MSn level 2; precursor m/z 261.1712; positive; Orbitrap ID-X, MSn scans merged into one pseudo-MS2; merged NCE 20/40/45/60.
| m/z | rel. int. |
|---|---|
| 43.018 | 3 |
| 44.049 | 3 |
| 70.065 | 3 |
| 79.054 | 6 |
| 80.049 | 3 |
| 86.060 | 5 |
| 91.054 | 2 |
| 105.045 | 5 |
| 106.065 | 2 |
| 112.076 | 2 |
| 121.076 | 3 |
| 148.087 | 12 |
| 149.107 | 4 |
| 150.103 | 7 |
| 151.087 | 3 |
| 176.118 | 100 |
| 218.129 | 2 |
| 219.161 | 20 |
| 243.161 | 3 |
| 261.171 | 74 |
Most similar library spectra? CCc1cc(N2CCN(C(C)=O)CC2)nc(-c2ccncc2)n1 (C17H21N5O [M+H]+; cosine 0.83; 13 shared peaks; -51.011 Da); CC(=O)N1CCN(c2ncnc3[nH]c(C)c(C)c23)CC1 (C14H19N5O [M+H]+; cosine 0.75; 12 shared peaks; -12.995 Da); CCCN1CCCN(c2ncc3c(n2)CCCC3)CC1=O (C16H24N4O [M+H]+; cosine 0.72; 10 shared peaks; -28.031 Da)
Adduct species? [M+H]+
Proposed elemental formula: C14H20N4O
Candidate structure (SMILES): c12cnc(N3CCN(C(C)=O)CC3)nc1CCCC2
